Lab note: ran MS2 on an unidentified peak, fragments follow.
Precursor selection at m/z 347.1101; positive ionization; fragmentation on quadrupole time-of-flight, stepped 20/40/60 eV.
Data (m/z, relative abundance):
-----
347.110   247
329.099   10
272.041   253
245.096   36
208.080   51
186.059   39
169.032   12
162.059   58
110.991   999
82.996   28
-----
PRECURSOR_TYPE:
[M+H]+
Which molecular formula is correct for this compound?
C14H22N2O4S2
Give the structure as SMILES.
C(=O)(c1cccs1)N1CCCC(CS(=O)(=O)NCC(C)O)C1
